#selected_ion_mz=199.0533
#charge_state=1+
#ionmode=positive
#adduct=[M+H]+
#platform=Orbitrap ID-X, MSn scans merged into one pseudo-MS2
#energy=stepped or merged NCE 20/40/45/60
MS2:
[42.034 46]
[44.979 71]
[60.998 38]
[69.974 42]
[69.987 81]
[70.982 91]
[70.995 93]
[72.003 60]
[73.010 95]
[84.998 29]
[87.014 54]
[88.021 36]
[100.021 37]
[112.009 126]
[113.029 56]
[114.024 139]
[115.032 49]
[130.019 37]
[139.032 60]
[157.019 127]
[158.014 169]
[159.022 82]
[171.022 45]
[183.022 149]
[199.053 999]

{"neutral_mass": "198.0463", "formula": "C8H10N2O2S", "fragments": "183.022 C7H7N2O2S+; 159.022 C5H7N2O2S+; 158.014 C5H6N2O2S+; 139.032 C6H7N2S+; 115.032 C4H7N2S+; 114.024 C4H6N2S+; 112.009 C4H4N2S+; 42.034 C2H4N+", "rdbe": "5", "smiles": "Cc1nc(NC2CC2)sc1C(=O)O", "name": "2-(cyclopropylamino)-4-methyl-1,3-thiazole-5-carboxylic acid"}
